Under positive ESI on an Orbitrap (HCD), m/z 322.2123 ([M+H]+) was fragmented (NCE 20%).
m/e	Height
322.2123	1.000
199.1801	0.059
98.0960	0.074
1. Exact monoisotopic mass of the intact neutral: 321.2052
2. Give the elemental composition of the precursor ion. C17H28N3O3+
3. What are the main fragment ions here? 199.1801 C11H23N2O+; 98.0960 C6H12N+
4. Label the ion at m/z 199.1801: C11H23N2O+
5. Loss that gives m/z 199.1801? C6H5NO2
6. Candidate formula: C17H27N3O3
7. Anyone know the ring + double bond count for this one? 6
8. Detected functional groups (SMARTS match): amide, tertiary amine, piperidine, pyrrolidine
9. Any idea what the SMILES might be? Cc1cc(CC(=O)N2CCC(OCCN3CCCC3)CC2)on1
10. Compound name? 2-(3-methyl-1,2-oxazol-5-yl)-1-{4-[2-(pyrrolidin-1-yl)ethoxy]piperidin-1-yl}ethan-1-one
